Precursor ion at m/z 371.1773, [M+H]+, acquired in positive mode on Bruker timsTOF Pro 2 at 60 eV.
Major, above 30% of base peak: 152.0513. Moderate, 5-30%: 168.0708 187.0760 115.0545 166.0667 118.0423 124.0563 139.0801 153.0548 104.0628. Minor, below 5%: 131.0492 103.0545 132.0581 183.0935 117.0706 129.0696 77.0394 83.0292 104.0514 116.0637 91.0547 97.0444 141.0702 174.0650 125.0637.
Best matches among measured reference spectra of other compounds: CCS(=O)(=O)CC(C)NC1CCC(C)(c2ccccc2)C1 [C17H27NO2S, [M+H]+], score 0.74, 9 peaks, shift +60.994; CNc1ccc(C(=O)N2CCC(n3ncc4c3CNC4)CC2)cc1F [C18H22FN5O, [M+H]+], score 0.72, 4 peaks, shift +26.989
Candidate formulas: C21H23FN2O3 (+2.0 ppm), C19H28FO4P (-2.4 ppm), C16H32ClO5P (+6.6 ppm), C18H25ClF2N4 (-9.6 ppm); 75 CHNOPSFCl formulas within 10 ppm
Which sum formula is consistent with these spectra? C21H23FN2O3
Write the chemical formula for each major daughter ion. 168.0708 C8H9FN2O+; 152.0513 C8H7FNO+; 115.0545 C9H7+
Telltale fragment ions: 91.0547 = benzyl/tropylium
What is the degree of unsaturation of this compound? 11
Output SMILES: CN(C)c1ccc(C(=O)NC(c2ccc3c(c2)OCCO3)C2CC2)c(F)c1
